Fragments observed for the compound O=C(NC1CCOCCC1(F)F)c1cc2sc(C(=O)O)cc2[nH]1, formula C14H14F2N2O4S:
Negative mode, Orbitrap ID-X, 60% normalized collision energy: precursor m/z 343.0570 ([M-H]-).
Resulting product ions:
mz,intensity
122.0065,100
41.9981,28
229.0434,15
147.0017,10
186.0379,6
259.0541,5
110.0607,5
187.0330,5
165.9962,4
120.9987,3
146.0065,2
80.0501,2
176.0171,2
57.9752,2
